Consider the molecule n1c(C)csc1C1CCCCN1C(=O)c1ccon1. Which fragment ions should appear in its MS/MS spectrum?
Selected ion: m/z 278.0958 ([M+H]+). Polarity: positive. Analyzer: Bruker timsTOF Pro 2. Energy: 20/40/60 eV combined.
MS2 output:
96.0082/566 (C4H2NO2+)
100.0218/108 (C4H6NS+)
112.0219/178 (C5H6NS+)
113.0292/111 (C5H7NS+)
126.0376/72 (C6H8NS+)
137.0300/134 (C7H7NS+)
138.0376/159 (C7H8NS+)
139.0453/107 (C7H9NS+)
150.0379/78 (C8H8NS+)
151.0452/56 (C8H9NS+)
152.0535/101 (C8H10NS+)
165.0663/565 (C8H9N2O2+)
179.0823/111 (C9H11N2O2+)
209.0383/59
209.0748/93 (C10H13N2OS+)
278.0961/999 (C13H16N3O2S+)
